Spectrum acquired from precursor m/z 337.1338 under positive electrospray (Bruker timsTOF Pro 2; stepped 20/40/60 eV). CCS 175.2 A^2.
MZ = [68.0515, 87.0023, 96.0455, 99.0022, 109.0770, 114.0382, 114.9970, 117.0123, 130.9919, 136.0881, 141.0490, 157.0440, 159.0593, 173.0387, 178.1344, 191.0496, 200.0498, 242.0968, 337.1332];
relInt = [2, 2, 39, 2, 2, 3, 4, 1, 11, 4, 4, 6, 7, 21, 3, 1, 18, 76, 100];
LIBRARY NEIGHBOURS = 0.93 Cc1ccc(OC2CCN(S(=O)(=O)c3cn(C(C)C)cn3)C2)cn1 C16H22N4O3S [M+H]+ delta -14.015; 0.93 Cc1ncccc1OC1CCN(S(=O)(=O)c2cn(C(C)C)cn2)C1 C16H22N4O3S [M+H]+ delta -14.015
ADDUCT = [M+H]+
FORMULA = C15H20N4O3S
NAME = 3-[(1-{[1-(propan-2-yl)-1H-imidazol-4-yl]sulfonyl}pyrrolidin-3-yl)oxy]pyridine
SMILES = C1CC(Oc2cccnc2)CN1S(=O)(=O)c1cn(C(C)C)cn1
